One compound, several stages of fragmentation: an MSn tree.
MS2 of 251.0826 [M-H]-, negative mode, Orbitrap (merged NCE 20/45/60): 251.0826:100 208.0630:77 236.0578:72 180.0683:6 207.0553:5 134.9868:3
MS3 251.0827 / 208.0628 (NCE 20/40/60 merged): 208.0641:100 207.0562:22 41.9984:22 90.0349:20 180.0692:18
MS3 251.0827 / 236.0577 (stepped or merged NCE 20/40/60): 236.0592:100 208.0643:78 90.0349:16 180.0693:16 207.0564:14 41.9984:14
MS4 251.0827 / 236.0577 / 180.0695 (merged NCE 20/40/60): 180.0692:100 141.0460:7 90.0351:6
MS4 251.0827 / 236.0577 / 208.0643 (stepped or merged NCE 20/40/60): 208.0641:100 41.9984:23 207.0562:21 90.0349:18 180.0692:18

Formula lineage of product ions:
C15H11N2O2-, minus C2H3O gives C13H8N2O-
C15H11N2O2-, minus CH3 gives C14H8N2O2-, minus C2O2 gives C12H8N2-
C15H11N2O2-, minus CH3 gives C14H8N2O2-, minus CO gives C13H8N2O-
FORMULA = C15H12N2O2
SMILES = COc1cccc(-c2nc(=O)c3ccccc3[nH]2)c1
